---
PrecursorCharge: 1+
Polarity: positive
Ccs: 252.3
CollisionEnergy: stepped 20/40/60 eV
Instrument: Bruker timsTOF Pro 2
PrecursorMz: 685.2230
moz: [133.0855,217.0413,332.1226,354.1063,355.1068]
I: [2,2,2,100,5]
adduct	[2M+Na]+
formula	C14H19F2N3O2S
